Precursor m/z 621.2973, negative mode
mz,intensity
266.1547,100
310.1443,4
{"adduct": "[2M-H]-", "neutral_mass": "311.1521", "formula": "C19H21NO3", "fragments": "310.1443 C19H20NO3-; 266.1547 C18H20NO-", "groups": "carboxylic acid, amide, benzene ring", "smiles": "CC(C)c1ccccc1C(=O)Nc1cccc(C(C)C(=O)O)c1", "instrument": "Bruker timsTOF Pro 2", "collision_energy": "40 eV", "ccs": "260.1"}
